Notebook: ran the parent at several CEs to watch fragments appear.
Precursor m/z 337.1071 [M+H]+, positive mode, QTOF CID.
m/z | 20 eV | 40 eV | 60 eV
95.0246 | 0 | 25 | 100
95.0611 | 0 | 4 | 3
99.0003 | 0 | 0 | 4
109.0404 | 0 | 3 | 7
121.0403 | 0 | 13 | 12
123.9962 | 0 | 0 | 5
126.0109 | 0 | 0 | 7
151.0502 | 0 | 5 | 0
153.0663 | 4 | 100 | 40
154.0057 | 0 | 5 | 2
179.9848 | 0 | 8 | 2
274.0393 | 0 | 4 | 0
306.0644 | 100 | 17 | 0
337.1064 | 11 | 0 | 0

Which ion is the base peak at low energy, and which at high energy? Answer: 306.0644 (C14H13ClN3O3+) and 95.0246 (C4H3N2O+), respectively.
1. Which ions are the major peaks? 306.0644 C14H13ClN3O3+, 153.0663 C7H9N2O2+, 121.0403 C6H5N2O+, 95.0246 C4H3N2O+
2. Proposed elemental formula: C15H17ClN4O3
3. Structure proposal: C(=O)(NC)c1cc(NC(=O)c2cnn(CCOC)c2)ccc1Cl
